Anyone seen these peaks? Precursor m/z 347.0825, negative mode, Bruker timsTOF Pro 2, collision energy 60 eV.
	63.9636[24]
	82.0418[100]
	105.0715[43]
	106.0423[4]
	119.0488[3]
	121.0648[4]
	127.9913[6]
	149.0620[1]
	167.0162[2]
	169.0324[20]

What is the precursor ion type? [M-H]-. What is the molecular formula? C15H16N4O4S. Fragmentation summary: 169.0324 C8H9O2S-, 127.9913 C3H2N3OS-, 105.0715 C8H9-, 82.0418 C3H4N3-, 63.9636 O2S-. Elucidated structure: c1c(S(=O)(=O)Nc2ccn(CCC#N)n2)ccc(CC)c1C(=O)O.
